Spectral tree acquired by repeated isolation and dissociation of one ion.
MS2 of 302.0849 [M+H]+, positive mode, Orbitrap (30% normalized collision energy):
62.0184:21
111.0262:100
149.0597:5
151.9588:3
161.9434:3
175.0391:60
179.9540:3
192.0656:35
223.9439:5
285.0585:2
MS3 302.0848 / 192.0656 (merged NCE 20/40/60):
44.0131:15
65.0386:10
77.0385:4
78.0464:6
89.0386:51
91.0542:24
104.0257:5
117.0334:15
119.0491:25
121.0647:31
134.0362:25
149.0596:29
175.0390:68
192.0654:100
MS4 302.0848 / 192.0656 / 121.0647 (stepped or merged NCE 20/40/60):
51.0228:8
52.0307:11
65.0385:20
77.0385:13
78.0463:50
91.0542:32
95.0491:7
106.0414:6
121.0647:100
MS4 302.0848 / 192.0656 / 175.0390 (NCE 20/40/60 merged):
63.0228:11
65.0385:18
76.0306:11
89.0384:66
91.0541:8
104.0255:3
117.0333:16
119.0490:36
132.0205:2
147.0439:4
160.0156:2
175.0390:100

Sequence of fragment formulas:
C16H16NO3S+, minus C6H6S gives C10H10NO3+, minus C2HNO2 gives C8H9O+
C16H16NO3S+, minus C6H6S gives C10H10NO3+, minus H3N gives C10H7O3+
- Formula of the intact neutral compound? C16H15NO3S
- Proposed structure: COc1cccc2cc(C(=O)NCCc3ccsc3)oc12
